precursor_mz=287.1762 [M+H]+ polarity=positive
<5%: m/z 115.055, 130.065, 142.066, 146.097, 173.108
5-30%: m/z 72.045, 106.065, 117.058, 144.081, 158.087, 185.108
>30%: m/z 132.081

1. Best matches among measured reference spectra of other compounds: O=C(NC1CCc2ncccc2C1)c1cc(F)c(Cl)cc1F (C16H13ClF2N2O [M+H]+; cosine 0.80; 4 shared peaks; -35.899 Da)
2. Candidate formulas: C14H23FN2O3 (-1.2 ppm), C17H22N2O2 (+2.8 ppm), C14H26ClF3 (+4.9 ppm), C12H23ClN6 (+5.8 ppm), C12H22F4N2O (+7.3 ppm); 17 CHNOPSFCl formulas within 10 ppm
3. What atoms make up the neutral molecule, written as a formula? C17H22N2O2
4. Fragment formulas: 185.108 C12H13N2+; 144.081 C10H10N+; 132.081 C9H10N+; 106.065 C7H8N+; 72.045 C3H6NO+
5. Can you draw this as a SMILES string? O=C1Nc2ccccc2CCC1N1CCOCC2(CC2)C1
6. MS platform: Bruker timsTOF Pro 2
7. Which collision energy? 40 eV
8. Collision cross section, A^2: 166.7
